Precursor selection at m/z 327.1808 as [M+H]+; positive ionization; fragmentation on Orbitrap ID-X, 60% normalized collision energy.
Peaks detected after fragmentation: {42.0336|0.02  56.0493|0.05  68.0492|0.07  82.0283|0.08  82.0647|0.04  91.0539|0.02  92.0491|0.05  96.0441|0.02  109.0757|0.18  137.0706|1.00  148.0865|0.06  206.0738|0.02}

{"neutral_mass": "326.1743", "precursor_ion": "C18H23N4O2+", "formula": "C18H22N4O2", "smiles": "CCc1nn(C)cc1C(=O)NC1CCC(=O)NC1c1ccccc1"}
